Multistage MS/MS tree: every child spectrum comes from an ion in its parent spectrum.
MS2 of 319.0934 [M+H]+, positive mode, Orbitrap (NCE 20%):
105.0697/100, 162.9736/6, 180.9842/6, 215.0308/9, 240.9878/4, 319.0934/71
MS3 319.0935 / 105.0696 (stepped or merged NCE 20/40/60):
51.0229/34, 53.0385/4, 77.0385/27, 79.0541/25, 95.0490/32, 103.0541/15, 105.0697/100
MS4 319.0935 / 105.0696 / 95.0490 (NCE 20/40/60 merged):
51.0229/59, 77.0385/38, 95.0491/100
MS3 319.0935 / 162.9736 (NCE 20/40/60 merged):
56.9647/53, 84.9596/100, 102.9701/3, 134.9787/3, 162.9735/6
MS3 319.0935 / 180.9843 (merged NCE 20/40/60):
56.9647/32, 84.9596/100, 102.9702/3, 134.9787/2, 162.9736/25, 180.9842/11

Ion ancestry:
C16H19N2OS2+, minus C8H10N2OS2 gives C8H9+
formula	C16H18N2OS2
smiles	CSc1nc2c(c(=O)n1CCc1ccccc1)SC(C)C2
